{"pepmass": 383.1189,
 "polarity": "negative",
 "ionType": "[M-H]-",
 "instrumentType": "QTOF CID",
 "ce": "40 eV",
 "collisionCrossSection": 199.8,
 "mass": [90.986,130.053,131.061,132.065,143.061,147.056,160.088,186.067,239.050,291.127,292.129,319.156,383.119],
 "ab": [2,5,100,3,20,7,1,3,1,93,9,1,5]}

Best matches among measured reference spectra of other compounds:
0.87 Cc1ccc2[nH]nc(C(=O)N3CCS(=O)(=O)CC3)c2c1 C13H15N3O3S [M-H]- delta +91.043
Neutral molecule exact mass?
384.1256
Elemental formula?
C19H20N4O3S
What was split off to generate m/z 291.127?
C2H4O2S
Number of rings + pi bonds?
12
Suggested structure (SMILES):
O=C(NCCc1nc2ccccc2[nH]1)c1ccc(N2CCCS2(=O)=O)cc1
